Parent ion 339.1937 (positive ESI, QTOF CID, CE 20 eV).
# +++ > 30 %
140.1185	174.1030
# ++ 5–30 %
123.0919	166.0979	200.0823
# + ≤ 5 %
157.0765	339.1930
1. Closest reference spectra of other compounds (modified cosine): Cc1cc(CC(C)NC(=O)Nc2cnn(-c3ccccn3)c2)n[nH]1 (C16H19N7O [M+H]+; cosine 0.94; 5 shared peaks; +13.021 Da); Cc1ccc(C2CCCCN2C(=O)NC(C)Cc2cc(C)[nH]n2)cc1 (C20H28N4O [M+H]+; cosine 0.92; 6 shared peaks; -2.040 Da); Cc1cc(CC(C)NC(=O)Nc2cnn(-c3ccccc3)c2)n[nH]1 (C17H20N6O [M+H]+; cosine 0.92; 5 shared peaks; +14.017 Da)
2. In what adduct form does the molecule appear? [M+H]+
3. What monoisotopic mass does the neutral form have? 338.1855
4. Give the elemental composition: C18H22N6O
5. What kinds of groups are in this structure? urea, benzene ring, pyrazole
6. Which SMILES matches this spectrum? c1c(CC(C)NC(=O)Nc2cnn(-c3ccccc3)c2C)n[nH]c1C
